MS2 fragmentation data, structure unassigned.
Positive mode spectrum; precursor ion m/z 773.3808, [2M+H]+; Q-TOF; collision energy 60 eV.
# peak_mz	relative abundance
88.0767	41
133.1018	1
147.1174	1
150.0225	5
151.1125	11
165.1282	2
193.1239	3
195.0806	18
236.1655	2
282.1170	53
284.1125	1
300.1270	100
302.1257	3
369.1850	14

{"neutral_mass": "386.1875", "precursor_ion": "C36H61N4O10S2+", "formula": "C18H30N2O5S", "rdbe": "5", "smiles": "O=C(CC12CC3CC(CC(O)(C3)C1)C2)NCCS(=O)(=O)N1CCOCC1", "name": "2-(3-hydroxyadamantan-1-yl)-N-[2-(morpholine-4-sulfonyl)ethyl]acetamide"}
